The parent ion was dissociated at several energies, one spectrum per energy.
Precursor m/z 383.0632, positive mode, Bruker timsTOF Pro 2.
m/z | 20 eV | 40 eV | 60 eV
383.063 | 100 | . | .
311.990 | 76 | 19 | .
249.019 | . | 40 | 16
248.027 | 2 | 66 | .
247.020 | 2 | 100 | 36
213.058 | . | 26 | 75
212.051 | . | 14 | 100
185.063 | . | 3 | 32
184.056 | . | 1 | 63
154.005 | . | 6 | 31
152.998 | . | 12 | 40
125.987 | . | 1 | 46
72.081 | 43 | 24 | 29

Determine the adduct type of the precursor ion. [M+H]+
Neutral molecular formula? C17H16ClFN2O3S
Annotated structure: O=S(=O)(Nc1cc(Cl)ccc1C(=O)N1CCCC1)c1ccccc1F
What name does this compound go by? N-[5-chloro-2-(pyrrolidine-1-carbonyl)phenyl]-2-fluorobenzene-1-sulfonamide
